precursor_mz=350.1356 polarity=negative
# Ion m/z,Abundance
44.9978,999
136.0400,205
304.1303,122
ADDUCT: [M+HCOO]-
CANDIDATE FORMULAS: C15H19N3O4 (-0.5 ppm), C16H20FN3S (+3.9 ppm), C12H20FN3O5 (-4.3 ppm), C16H15N7 (-4.9 ppm); 14 CHNOPSFCl formulas within 5 ppm
FORMULA: C15H19N3O4
FRAGMENTS: 304.1303 C15H18N3O4-, 136.0400 C7H6NO2-
RDBE: 8
SMILES: C(Oc1ccc(C(N)=O)cc1)C(=O)NC1C(=O)NCCC1C
INSTRUMENT: Orbitrap ID-X
COLLISION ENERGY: NCE 20
